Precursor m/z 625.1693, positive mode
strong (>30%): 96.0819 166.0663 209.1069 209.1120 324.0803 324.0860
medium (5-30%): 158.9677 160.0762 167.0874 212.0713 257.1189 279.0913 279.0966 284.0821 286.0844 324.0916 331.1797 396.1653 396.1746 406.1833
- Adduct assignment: [2M+Na]+
- Neutral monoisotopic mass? 301.0903
- What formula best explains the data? C14H20ClNO2S
- Structure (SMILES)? CCCC1(O)CCN(C(=O)c2scc(C)c2Cl)CC1
- Best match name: 1-(3-chloro-4-methylthiophene-2-carbonyl)-4-propylpiperidin-4-ol
- MS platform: Bruker timsTOF Pro 2
- CE: 60 eV
- CCS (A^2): 255.5
